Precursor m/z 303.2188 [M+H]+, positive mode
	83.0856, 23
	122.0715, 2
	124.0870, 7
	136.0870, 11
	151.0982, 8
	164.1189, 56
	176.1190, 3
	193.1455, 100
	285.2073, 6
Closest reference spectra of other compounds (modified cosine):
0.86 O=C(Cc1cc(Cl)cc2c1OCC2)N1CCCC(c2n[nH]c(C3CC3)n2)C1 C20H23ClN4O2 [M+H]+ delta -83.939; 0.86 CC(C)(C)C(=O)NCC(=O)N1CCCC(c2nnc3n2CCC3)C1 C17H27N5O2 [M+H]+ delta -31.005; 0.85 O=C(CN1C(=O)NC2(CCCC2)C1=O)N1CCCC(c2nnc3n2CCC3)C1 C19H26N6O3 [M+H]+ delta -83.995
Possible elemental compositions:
C14H27FN4O2 (-0.9 ppm), C15H31N2O2P (-2.6 ppm), C17H26N4O (+2.9 ppm), C16H30O5 (+7.3 ppm), C14H30N4OS (-8.3 ppm); 9 CHNOPSFCl formulas within 10 ppm
Deduce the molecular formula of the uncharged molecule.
C17H26N4O
What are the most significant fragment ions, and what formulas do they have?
193.1455 C10H17N4+, 164.1189 C9H14N3+, 83.0856 C6H11+
Functional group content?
amide, piperidine
Translate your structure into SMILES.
O=C(C1CCCCC1)N1CCCC(c2nncn2C2CC2)C1
Instrument:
Bruker timsTOF Pro 2
Collision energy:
40 eV
CCS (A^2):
174.7
